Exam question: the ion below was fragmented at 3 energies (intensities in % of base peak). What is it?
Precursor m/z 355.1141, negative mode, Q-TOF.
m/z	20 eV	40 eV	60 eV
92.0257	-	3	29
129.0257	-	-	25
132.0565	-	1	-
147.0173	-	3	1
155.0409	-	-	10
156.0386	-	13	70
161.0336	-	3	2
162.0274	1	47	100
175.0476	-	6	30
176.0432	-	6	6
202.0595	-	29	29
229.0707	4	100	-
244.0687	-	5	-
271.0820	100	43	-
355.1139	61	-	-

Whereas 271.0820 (C11H10F3N4O-) is the most intense fragment under gentle conditions, 162.0274 (C5H3F3N3-) prevails under harsh ones.
1. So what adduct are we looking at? [M-H]-
2. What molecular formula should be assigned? C14H15F3N6O2
3. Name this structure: N-[3-(3-methyl-1,2,4-oxadiazol-5-yl)-1-[4-(trifluoromethyl)pyrimidin-2-yl]pyrrolidin-3-yl]acetamide
4. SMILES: c1(N2CCC(NC(C)=O)(c3nc(C)no3)C2)nccc(C(F)(F)F)n1
